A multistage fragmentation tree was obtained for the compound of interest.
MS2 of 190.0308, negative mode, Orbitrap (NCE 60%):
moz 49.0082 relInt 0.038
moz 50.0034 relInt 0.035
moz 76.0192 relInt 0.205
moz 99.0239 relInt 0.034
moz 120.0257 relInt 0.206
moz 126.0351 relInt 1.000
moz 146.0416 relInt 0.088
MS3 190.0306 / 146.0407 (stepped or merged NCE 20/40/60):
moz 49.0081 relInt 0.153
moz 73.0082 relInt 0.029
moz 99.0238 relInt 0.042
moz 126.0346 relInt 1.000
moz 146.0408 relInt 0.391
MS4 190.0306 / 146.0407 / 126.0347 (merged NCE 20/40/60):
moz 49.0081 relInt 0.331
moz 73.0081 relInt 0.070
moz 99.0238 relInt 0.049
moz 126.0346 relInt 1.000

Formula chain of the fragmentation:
C10H5FNO2-, minus CO2 gives C9H5FN-, minus FH gives C9H4N-
1. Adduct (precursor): [M-H]-
2. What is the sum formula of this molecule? C10H6FNO2
3. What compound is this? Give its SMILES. O=C(O)c1cc(F)cc2ccncc12
